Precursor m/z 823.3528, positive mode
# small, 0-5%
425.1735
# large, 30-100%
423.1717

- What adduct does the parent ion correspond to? [2M+Na]+
- Give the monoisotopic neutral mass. 400.1821
- What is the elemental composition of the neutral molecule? C22H28N2O3S
- MS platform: Bruker timsTOF Pro 2
- Energy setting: 40 eV
- Collision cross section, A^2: 285.8
